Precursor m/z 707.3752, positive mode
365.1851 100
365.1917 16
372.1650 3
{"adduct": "[2M+Na]+", "neutral_mass": "342.1943", "formula": "C20H26N2O3", "instrument": "Bruker timsTOF Pro 2", "collision_energy": "60 eV", "ccs": "269.1"}
